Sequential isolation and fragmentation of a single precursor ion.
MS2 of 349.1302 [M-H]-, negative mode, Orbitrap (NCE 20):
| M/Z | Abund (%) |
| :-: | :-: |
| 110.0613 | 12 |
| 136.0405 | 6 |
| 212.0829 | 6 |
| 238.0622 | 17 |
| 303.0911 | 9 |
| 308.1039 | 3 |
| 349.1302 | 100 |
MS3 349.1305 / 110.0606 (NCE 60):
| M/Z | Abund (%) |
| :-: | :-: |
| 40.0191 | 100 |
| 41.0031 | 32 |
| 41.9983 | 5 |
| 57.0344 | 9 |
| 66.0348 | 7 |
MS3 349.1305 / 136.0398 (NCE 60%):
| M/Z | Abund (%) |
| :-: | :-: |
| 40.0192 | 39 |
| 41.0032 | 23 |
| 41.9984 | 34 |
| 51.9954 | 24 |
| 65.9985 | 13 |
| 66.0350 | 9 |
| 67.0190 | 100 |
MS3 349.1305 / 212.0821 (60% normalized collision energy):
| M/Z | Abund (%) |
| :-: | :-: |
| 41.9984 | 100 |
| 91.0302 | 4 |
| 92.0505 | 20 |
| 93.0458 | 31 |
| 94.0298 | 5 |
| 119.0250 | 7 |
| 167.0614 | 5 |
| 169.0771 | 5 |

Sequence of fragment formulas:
C19H17N4O3-, minus C13H9N3O2 gives C6H8NO-
C19H17N4O3-, minus C12H11N3O gives C7H6NO2-
C19H17N4O3-, minus C7H7NO2 gives C12H10N3O-
- What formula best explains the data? C19H18N4O3
- Structure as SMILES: Cc1noc(C)c1CC(=O)Nc1cccc(C(=O)Nc2ccccn2)c1
